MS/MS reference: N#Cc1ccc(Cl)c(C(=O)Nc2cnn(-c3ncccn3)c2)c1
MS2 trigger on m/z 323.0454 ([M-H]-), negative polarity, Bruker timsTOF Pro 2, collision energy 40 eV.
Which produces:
30-100%: 108.020 / 135.995 / 159.031 / 186.043
5-30%: 94.039 / 134.036 / 181.031 / 243.044 / 260.060 / 269.057
0-5%: 221.000
